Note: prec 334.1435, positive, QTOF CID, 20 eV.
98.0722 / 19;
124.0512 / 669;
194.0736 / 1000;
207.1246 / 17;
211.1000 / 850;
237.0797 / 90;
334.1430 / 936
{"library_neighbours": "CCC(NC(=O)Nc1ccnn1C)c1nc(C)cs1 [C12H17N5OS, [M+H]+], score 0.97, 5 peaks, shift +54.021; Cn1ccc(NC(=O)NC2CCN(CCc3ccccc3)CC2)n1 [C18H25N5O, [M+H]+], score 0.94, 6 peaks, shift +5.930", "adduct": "[M+H]+", "candidate_formulas": "C16H20ClN5O (+1.8 ppm), C12H24N5O2PS (-7.8 ppm), C17H23N3S2 (+8.7 ppm); 54 CHNOPSFCl formulas within 10 ppm", "formula": "C16H20ClN5O", "precursor_ion": "C16H21ClN5O+", "fragments": "211.1000 C11H16ClN2+; 194.0736 C11H13ClN+; 124.0512 C5H6N3O+", "groups": "aniline nitrogen; urea; benzene ring; piperidine; pyrazole; aryl chloride", "smiles": "Cn1ccc(NC(=O)NC2CCCN(c3ccccc3Cl)C2)n1", "name": "1-[1-(2-chlorophenyl)piperidin-3-yl]-3-(1-methyl-1H-pyrazol-3-yl)urea"}
